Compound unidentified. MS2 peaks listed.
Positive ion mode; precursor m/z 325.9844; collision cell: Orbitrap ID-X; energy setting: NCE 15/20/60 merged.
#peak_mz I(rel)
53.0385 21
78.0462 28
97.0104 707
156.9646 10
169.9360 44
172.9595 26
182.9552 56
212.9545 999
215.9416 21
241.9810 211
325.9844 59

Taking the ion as [M+H]+, the neutral mass is 325.9844 - 1.0073 = 324.9771 Da.
Allowing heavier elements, C13H12BrNO2S fits at -0.3 ppm (RDBE 8).
My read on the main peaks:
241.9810 C9H9BrNO2+, loss of C4H4S
212.9545 C8H6BrO2+, loss of C5H7NS
169.9360 C6H3BrO+, loss of C7H10NOS
97.0104 C5H5S+, loss of C8H8BrNO2
Substructure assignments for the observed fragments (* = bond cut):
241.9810 *CNC(=O)c1cc(Br)ccc1OC
212.9545 *C(=O)c1cc(Br)ccc1OC
169.9360 *Oc1ccc(Br)cc1*
97.0104 *Cc1cccs1
Taken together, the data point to COc1ccc(Br)cc1C(=O)NCc1cccs1 (C13H12BrNO2S).
